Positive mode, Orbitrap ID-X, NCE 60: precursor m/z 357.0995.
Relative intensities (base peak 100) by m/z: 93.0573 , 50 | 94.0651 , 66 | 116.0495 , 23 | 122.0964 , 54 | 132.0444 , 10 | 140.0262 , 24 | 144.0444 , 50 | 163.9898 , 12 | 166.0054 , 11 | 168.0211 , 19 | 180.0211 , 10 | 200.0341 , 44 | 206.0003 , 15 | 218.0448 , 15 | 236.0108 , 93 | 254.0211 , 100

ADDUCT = [M+H]+
FORMULA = C19H17ClN2O3
NAME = Laquinimod
SMILES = CCN(C(=O)c1c(O)c2c(Cl)cccc2n(C)c1=O)c1ccccc1
